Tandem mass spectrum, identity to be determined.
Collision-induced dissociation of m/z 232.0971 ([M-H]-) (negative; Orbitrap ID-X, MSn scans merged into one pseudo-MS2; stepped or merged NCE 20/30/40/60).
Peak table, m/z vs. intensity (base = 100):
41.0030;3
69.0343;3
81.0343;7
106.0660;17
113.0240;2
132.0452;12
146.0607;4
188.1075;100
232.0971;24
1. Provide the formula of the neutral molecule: C13H15NO3
2. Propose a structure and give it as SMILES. c1ccc(N2CC(C(=O)O)CCC2=O)c(C)c1
